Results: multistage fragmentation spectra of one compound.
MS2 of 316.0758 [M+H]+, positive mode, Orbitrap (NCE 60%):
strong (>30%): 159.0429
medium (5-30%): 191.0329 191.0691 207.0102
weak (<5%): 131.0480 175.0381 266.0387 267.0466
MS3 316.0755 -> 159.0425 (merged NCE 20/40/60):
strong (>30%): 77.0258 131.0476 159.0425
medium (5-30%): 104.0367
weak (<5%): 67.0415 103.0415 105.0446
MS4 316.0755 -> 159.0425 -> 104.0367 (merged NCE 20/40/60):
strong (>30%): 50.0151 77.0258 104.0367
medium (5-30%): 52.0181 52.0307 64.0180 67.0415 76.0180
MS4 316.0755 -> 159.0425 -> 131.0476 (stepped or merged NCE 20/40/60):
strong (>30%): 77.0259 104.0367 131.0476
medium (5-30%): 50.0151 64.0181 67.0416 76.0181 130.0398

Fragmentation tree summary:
C15H14N3O3S+ -(C7H9O2S)-> C8H5N3O+ -(C2HNO)-> C6H4N2+
C15H14N3O3S+ -(C7H9O2S)-> C8H5N3O+ -(CO)-> C7H5N3+
Q: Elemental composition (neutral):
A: C15H13N3O3S
Q: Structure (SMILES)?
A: COC(=O)Nc1nc2ccc([S+]([O-])c3ccccc3)cc2[nH]1
Q: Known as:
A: [2-(methoxycarbonylamino)-1H-benzimidazol-5-yl]-oxido-phenylsulfanium
